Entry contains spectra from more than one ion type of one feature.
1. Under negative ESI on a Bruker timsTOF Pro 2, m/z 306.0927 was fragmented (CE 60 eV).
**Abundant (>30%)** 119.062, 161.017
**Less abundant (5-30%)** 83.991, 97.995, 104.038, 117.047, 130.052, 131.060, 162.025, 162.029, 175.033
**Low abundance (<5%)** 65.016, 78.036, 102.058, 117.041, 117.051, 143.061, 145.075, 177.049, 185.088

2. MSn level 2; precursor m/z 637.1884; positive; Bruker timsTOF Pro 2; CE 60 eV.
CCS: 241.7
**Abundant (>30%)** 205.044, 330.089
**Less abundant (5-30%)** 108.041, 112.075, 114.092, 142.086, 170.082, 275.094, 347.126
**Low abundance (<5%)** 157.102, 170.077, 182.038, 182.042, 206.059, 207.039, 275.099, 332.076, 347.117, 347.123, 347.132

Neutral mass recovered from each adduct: 307.1000 from 306.0927 as [M-H]-; 307.0996 from 637.1884 as [2M+Na]+.
Which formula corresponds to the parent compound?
C14H17N3O3S
Exercise: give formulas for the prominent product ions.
from the [2M+Na]+ precursor, 330.089 C14H17N3NaO3S+
Name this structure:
4-{[2,5-dimethyl-1-(1,3-thiazol-2-yl)-1H-pyrrol-3-yl]formamido}butanoic acid
Top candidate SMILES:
Cc1cc(C(=O)NCCCC(=O)O)c(C)n1-c1nccs1
